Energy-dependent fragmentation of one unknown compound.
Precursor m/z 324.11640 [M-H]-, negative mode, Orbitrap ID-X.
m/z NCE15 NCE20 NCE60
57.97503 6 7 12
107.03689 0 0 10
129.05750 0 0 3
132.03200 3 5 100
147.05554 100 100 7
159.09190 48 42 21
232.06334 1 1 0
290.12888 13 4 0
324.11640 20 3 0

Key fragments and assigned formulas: 159.09190 C10H11N2-, 107.03689 C6H5NO-, 57.97503 CNS-
Anyone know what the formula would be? C18H19N3OS
SMILES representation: COc1ccc(NC(=S)NCCc2c[nH]c3ccccc23)cc1
